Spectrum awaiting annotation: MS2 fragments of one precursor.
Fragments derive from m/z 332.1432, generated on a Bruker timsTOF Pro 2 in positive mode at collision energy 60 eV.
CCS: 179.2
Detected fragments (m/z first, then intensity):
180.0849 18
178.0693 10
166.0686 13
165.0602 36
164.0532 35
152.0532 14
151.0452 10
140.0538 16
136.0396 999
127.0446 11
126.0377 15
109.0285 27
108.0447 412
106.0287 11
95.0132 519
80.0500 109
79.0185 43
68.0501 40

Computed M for [M+H]+: 332.1432 - 1.0073 = 331.1359
Of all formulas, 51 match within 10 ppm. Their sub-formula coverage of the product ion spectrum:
C17H21N3O2S +1.4 ppm, 100%
C12H22ClN7S +4.0 ppm, 100%
C14H19F2N3O4 +4.7 ppm, 100%
C19H19F2NO2 -7.4 ppm, 100%
Fragment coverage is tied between C17H21N3O2S and C12H22ClN7S; the assignment is C17H21N3O2S (+1.4 ppm, RDBE 9).
Candidate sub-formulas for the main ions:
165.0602 C9H11NS+, loss of C8H11N2O2
164.0532 C9H10NS+, loss of C8H12N2O2
136.0396 C7H6NO2+, loss of C10H16N2S
108.0447 C6H6NO+, loss of C11H16N2OS
80.0500 C5H6N+, loss of C12H16N2O2S
79.0185 C5H3O+, loss of C12H19N3OS
68.0501 C4H6N+, loss of C13H16N2O2S
Confirmed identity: 5-[3-(4-ethyl-1,3-thiazol-2-yl)piperidine-1-carbonyl]-1-methyl-1,2-dihydropyridin-2-one, C17H21N3O2S, CCc1csc(C2CCCN(C(=O)c3ccc(=O)n(C)c3)C2)n1
